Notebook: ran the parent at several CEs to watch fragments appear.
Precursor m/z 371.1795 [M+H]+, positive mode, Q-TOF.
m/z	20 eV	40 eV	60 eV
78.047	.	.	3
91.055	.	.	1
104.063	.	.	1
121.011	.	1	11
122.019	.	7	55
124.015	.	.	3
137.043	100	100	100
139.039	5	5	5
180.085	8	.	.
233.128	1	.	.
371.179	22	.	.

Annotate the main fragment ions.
137.043 C8H9S+, 122.019 C7H6S+, 121.011 C7H5S+
Deduce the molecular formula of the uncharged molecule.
C21H26N2O2S
Best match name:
1-(6-methoxy-1,2,3,4-tetrahydroquinolin-1-yl)-2-[methyl({[4-(methylsulfanyl)phenyl]methyl})amino]ethan-1-one
Deduced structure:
COc1ccc2c(c1)CCCN2C(=O)CN(C)Cc1ccc(SC)cc1
